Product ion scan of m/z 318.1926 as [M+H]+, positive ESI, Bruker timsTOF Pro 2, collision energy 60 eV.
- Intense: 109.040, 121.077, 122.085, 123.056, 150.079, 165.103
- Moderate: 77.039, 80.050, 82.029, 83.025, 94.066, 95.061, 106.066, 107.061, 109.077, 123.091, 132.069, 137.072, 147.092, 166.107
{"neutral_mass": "317.1852", "formula": "C16H23N5O2", "fragments": "165.103 C9H13N2O+; 147.092 C9H11N2+; 123.056 C6H7N2O+; 122.085 C7H10N2+; 121.077 C7H9N2+; 109.040 C5H5N2O+; 106.066 C7H8N+; 95.061 C5H7N2+", "smiles": "Cc1noc(C2CCN(C(=O)c3cn(C)nc3C(C)(C)C)C2)n1", "name": "5-[1-(3-tert-butyl-1-methyl-1H-pyrazole-4-carbonyl)pyrrolidin-3-yl]-3-methyl-1,2,4-oxadiazole"}
